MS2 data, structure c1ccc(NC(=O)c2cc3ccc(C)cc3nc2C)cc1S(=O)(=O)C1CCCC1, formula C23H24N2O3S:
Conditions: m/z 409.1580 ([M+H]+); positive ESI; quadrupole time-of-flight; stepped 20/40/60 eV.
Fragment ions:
tall, above 30% of base peak	409.159 [C23H25N2O3S+]; 184.077 [C12H10NO+]; 156.082 [C11H10N+]; 276.126 [C18H16N2O+]
medium, 5-30%	157.089 [C11H11N+]; 341.096 [C18H17N2O3S+]; 275.118 [C18H15N2O+]
short, below 5%	323.086 [C18H15N2O2S+]
CCS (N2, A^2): 193.1
